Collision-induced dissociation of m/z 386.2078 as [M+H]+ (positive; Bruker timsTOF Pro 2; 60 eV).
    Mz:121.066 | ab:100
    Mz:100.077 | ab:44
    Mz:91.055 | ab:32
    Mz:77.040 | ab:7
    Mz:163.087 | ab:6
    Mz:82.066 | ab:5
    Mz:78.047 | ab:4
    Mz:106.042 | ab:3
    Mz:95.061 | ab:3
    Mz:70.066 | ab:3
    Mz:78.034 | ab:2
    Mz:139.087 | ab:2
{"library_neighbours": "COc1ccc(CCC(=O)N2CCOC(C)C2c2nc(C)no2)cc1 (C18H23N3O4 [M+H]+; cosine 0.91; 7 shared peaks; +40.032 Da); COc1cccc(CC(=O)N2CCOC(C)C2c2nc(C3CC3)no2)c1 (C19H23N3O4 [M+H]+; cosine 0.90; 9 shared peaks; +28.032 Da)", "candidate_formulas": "C21H27N3O4 (+1.0 ppm), C19H32NO5P (-3.3 ppm), C15H36N3O2PS2 (+4.8 ppm); 62 CHNOPSFCl formulas within 10 ppm", "formula": "C21H27N3O4", "smiles": "COc1cccc(CC(=O)NC2(c3nc(C4CCCC4)no3)CCOCC2)c1"}
